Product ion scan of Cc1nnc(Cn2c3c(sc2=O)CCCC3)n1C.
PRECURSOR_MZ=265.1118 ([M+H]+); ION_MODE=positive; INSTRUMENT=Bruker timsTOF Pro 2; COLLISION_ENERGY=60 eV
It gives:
69.0444  6
77.0382  11
79.0540  11
85.0099  7
96.0558  19
98.0063  18
98.0714  6
110.0714  33
111.0794  100
112.0220  41
113.0423  2
140.0531  37
Ion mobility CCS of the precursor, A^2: 160.6
